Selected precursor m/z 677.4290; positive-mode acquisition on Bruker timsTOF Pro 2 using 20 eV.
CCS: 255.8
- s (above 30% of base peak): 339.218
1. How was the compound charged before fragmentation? [2M+H]+
2. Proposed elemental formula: C20H26N4O
